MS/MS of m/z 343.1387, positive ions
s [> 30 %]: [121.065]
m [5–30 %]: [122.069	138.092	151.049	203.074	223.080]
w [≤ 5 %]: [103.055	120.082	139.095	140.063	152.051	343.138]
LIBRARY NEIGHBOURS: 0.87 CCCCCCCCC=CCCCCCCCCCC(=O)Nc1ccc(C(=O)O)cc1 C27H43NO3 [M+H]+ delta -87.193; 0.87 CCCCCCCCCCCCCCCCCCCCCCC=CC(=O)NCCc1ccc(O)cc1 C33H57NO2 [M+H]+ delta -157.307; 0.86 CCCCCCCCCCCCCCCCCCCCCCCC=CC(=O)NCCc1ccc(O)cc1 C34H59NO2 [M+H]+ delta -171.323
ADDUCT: [M+H]+
FORMULA: C15H17F3N4O2
PRECURSOR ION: C15H18F3N4O2+
SMILES: Cn1cc(CNC(=O)NC2CCCc3occc32)c(C(F)(F)F)n1
INSTRUMENT: Bruker timsTOF Pro 2
COLLISION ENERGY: 20 eV
CCS: 172.4
